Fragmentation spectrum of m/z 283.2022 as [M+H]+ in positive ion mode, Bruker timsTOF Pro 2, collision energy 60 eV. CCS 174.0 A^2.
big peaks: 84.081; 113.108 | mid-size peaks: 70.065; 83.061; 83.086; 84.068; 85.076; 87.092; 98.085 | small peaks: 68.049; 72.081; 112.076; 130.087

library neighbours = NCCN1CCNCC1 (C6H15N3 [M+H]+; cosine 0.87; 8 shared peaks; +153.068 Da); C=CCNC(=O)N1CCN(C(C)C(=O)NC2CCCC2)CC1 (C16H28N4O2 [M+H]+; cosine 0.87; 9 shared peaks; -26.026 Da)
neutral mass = 282.1943
candidate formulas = C8H26N8OS (-0.4 ppm), C15H26N2O3 (+2.1 ppm), C13H23FN6 (-6.7 ppm), C8H23FN8O2 (+7.5 ppm), C15H26F4 (-7.6 ppm); 10 CHNOPSFCl formulas within 10 ppm
formula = C15H26N2O3
rdbe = 4
smiles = CC(CC(=O)O)N1CCN(C(=O)CC2CCCC2)CC1
name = 3-[4-(2-cyclopentylacetyl)piperazin-1-yl]butanoic acid
